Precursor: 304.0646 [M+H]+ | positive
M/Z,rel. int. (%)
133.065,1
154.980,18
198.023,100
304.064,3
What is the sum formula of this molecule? C15H13NO4S. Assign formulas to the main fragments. 198.023 C8H8NO3S+; 154.980 C6H3O3S+. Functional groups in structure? carboxylic acid; amide; benzene ring; thiophene. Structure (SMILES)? O=C(O)c1ccc(C(=O)N2CCOc3ccccc3C2)s1. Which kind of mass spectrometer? Bruker timsTOF Pro 2. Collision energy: 20 eV. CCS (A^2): 167.7.
